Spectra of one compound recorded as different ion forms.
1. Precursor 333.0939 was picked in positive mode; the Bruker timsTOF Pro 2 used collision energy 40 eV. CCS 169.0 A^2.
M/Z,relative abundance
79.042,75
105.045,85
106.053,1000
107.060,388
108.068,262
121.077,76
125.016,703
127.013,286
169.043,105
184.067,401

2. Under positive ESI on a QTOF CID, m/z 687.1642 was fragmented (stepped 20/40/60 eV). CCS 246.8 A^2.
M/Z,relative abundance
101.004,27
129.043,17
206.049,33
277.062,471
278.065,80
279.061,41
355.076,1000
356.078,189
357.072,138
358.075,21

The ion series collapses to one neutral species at 332.0866 from 333.0939 as [M+H]+; 332.0875 from 687.1642 as [2M+Na]+.
Formula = C13H20N2O4S2
Fragments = from the [2M+Na]+ precursor, 355.076 C13H20N2NaO4S2+
Smiles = CS(C)(=O)=Nc1ccccc1NS(=O)(=O)CC1CCCO1
Name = N-(2-{[dimethyl(oxo)-lambda6-sulfanylidene]amino}phenyl)-1-(oxolan-2-yl)methanesulfonamide
